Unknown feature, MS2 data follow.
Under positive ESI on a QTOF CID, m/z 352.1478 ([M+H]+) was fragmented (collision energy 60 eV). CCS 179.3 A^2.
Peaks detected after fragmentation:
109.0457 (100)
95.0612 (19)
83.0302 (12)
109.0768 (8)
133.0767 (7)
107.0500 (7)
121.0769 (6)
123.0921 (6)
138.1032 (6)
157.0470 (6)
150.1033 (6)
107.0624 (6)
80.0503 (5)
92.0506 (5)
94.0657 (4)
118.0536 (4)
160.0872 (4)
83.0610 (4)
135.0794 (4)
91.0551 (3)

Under [M+H]+, neutral M equals 352.1478 - 1.0073 = 351.1405 Da.
Elemental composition C17H19F2N3O3 (+3.1 ppm, RDBE 9), picked from 64 formulas within 10 ppm.
Peak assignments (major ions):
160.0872 C9H10N3+, loss of C8H10F2O3
157.0470 C8H7F2O+, loss of C9H13N3O2
123.0921 C7H11N2+, loss of C10H9F2NO3
83.0610 C4H7N2+, loss of C13H13F2NO3
Give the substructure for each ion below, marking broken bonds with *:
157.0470 *Cc1ccccc1OC(F)F
83.0610 *c1cnn(C)c1
It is 2-[2-(difluoromethoxy)phenyl]-N-[(2R,3S)-2-(1-methyl-1H-pyrazol-4-yl)oxolan-3-yl]acetamide, C17H19F2N3O3; SMILES string Cn1cc(C2OCCC2NC(=O)Cc2ccccc2OC(F)F)cn1.
